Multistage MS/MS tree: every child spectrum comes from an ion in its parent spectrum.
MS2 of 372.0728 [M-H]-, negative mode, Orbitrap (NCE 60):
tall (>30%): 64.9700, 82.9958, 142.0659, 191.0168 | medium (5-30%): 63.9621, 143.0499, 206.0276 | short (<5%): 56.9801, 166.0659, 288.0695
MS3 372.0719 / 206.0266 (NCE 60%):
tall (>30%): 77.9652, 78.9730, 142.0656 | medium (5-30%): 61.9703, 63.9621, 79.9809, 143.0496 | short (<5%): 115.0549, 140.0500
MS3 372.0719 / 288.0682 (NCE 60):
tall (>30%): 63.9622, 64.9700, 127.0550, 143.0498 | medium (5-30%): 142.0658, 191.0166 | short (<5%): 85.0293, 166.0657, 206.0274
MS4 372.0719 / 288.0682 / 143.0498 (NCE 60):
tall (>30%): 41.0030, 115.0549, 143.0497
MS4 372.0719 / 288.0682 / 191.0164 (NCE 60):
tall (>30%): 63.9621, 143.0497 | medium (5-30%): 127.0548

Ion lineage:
C19H18NO3S2-, minus C9H10OS gives C10H8NO2S-
{"formula": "C19H19NO3S2", "smiles": "O=S(=O)(NCC(O)(c1cccs1)C1CC1)c1cccc2ccccc12", "name": "N-(2-cyclopropyl-2-hydroxy-2-(thiophen-2-yl)ethyl)naphthalene-1-sulfonamide"}
